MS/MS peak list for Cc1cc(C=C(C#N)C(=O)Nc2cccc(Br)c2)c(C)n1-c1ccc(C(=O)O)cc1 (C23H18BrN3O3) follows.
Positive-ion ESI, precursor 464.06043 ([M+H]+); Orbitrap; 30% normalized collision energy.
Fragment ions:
large (> 30 %): 293.09302
medium (5–30 %): 265.09778
